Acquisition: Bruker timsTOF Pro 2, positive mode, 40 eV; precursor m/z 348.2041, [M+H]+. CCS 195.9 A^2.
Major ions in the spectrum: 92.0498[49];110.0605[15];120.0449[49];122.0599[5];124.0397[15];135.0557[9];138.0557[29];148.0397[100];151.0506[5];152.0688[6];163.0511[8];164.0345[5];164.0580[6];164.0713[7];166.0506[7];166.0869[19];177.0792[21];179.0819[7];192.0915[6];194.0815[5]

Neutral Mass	347.1957
Fragments	194.0815 C10H12NO3+, 166.0869 C9H12NO2+, 164.0713 C9H10NO2+, 164.0580 C6H6N5O+, 152.0688 C8H10NO2+, 148.0397 C8H6NO2+, 122.0599 C7H8NO+, 120.0449 C7H6NO+
Formula	C17H25N5O3
Rdbe	8
Smiles	CCOc1ccc(NC(=O)Cn2nnnc2C(C)(C)C)cc1OCC
